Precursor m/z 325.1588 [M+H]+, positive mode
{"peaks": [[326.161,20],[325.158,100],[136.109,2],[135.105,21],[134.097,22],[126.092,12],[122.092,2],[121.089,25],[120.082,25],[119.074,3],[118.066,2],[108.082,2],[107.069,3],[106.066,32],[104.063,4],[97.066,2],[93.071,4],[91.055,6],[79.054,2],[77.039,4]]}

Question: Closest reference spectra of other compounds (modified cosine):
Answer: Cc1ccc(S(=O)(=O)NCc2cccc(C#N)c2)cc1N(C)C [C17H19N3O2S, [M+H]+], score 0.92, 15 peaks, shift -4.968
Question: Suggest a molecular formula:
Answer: C16H24N2O3S
Question: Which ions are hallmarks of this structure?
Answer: 77.039 = phenyl
Question: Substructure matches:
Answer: aniline nitrogen; sulfonamide; benzene ring; pyrrolidine
Question: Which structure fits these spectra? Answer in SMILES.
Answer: Cc1ccc(S(=O)(=O)N2CCC3(CCOC3)C2)cc1N(C)C
Question: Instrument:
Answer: Bruker timsTOF Pro 2
Question: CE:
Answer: stepped 20/40/60 eV
Question: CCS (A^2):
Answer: 177.0
